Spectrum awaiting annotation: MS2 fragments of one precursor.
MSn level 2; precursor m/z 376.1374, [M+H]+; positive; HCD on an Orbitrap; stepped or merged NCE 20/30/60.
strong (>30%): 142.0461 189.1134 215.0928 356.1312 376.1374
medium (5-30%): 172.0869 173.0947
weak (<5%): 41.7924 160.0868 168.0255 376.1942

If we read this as [M+H]+, the neutral should be 376.1374 - 1.0073 = 375.1301 Da.
Neutral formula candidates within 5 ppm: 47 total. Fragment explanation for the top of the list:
C16H21N7S2 +0.4 ppm, 85%
C18H16F3N5O -1.5 ppm, 99%
C14H23FN5O2PS +1.9 ppm, 99%
C15H22F5NO2S +2.6 ppm, 86%
C13H19F2N7O2S +3.3 ppm, 99%
Candidate C18H16F3N5O preferred (-1.5 ppm, RDBE 12); candidates such as C13H19F2N7O2S achieve the same coverage only with more heteroatom kinds.
Candidate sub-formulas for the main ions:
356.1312 C18H16F2N5O+, loss of hydrogen fluoride (FH)
215.0928 C11H11N4O+, loss of C7H6F3N
189.1134 C10H13N4+, loss of C8H4F3NO
172.0869 C10H10N3+, loss of C8H7F3N2O
142.0461 C7H6F2N+, loss of C11H11FN4O
Interpreted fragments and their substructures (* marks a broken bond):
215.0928 *C(=O)NCc1cc(-c2cccnc2)nn1C
189.1134 *NCc1cc(-c2cccnc2)nn1C
172.0869 *Cc1cc(-c2cccnc2)nn1C
Candidate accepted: Cn1nc(-c2cccnc2)cc1CNC(=O)Nc1ccc(C(F)(F)F)cc1, C18H16F3N5O.
